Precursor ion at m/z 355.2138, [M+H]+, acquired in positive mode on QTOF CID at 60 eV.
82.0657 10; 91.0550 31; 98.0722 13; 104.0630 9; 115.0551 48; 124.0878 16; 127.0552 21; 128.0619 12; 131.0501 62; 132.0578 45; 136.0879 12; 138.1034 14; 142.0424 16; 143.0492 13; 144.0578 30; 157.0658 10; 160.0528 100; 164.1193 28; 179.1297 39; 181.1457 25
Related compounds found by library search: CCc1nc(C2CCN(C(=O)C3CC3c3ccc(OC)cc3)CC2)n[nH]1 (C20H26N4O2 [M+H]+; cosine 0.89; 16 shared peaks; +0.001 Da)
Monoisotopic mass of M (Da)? 354.2056
Molecular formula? C20H26N4O2
Assign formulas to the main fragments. 179.1297 C9H15N4+, 164.1193 C9H14N3+, 160.0528 C8H6N3O+, 144.0578 C8H6N3+, 132.0578 C7H6N3+, 131.0501 C9H7O+, 115.0551 C9H7+, 91.0550 C7H7+
Tentative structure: CCc1nc(C2CCN(C(=O)C3CC3c3cccc(OC)c3)CC2)n[nH]1
Can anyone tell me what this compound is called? 4-(5-ethyl-1H-1,2,4-triazol-3-yl)-1-[2-(3-methoxyphenyl)cyclopropanecarbonyl]piperidine
